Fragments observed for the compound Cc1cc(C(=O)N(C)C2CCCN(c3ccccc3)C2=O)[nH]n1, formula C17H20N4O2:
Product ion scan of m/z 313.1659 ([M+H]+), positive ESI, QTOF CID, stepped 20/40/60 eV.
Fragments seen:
strong (>30%): 146.0971 109.0402
medium (5-30%): 205.1342 313.1667 84.0812 104.0500 77.0389
weak (<5%): 144.0812 149.0712 106.0658 187.1234
